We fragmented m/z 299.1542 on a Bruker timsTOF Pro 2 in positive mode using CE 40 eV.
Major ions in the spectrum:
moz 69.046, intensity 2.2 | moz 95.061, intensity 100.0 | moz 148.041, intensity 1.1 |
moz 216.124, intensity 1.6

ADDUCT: [M+H-CH3OH]+
FORMULA: C14H26N4O3S
GROUPS: methoxy, tertiary amine, sulfonamide, pyrazole
SMILES: COC(C)CS(=O)(=O)N1CCCN(Cc2cnn(C)c2)CC1
NAME: 1-(2-methoxypropanesulfonyl)-4-[(1-methyl-1H-pyrazol-4-yl)methyl]-1,4-diazepane
